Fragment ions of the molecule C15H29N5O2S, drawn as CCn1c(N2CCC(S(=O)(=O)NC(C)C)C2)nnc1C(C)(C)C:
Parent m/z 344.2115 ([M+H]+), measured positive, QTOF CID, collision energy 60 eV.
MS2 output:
mz,intensity
95.0359,2
96.0563,6
97.0519,20
110.0720,2
125.0829,3
137.0829,9
138.0906,8
151.0986,8
153.1143,100
163.0987,8
165.1141,4
177.1147,23
178.1218,15
181.1457,76
191.1299,12
193.1457,27
207.1611,2
221.1770,5
Collision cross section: 182.0
